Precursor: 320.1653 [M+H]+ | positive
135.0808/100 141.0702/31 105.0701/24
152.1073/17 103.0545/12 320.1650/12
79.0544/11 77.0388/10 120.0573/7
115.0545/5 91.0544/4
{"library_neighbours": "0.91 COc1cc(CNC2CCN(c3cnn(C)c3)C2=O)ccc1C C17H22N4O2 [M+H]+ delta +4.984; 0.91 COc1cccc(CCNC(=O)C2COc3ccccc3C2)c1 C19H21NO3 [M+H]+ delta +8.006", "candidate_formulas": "C13H23ClFN5O (+1.6 ppm), C21H21NO2 (+2.5 ppm), C13H26ClN5S (-5.4 ppm), C16H21F4NO (+6.6 ppm), C10H21N7O5 (-7.5 ppm); 29 CHNOPSFCl formulas within 10 ppm", "formula": "C21H21NO2", "precursor_ion": "C21H22NO2+", "fragments": "152.1073 C9H14NO+; 141.0702 C11H9+; 135.0808 C9H11O+; 105.0701 C8H9+; 103.0545 C8H7+", "diagnostic_ions": "91.0544 = benzyl/tropylium; 77.0388 = phenyl", "smiles": "COc1ccc(CCNC(=O)Cc2ccc3ccccc3c2)cc1", "name": "N-[2-(4-methoxyphenyl)ethyl]-2-(naphthalen-2-yl)acetamide", "instrument": "Bruker timsTOF Pro 2", "collision_energy": "stepped 20/40/60 eV", "ccs": "176.9"}
